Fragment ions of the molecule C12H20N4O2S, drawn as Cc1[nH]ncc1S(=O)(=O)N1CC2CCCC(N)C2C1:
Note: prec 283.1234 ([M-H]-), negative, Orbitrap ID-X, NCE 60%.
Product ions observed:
283.1229=23 [C12H19N4O2S-]  193.0764=31  145.0073=20 [C4H5N2O2S-]  143.9993=999 [C4H4N2O2S-]  133.0401=21  96.0324=686  95.0246=39  81.0453=69 [C4H5N2-]  80.0375=828 [C4H4N2-]  55.0184=74  41.9981=53  41.0028=34
